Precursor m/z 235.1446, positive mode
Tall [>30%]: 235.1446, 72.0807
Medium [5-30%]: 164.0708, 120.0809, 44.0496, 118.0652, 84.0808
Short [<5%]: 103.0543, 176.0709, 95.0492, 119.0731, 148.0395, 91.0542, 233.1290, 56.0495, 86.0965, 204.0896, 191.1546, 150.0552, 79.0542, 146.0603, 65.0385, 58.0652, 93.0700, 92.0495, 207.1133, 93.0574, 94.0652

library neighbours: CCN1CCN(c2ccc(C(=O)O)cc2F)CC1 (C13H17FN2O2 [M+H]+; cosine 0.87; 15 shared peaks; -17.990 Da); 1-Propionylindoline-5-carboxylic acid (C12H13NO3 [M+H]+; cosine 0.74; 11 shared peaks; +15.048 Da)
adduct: [M+H]+
formula: C13H18N2O2
rdbe: 6
groups: carboxylic acid, tertiary amine, aniline nitrogen, benzene ring, piperazine
name: 4-(4-ETHYLPIPERAZIN-1-YL)BENZOIC ACID
smiles: CCN1CCN(c2ccc(C(=O)O)cc2)CC1
instrument: Orbitrap ID-X, MSn scans merged into one pseudo-MS2
collision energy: merged NCE 20/40/45/60
